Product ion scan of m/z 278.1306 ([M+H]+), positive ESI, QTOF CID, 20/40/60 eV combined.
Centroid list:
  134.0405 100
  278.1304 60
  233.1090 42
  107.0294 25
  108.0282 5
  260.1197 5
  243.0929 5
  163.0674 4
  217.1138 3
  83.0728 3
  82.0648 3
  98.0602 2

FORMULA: C14H16FN3O2
SMILES: N#Cc1ccc(F)c(CN2CCCC(O)(C(N)=O)C2)c1
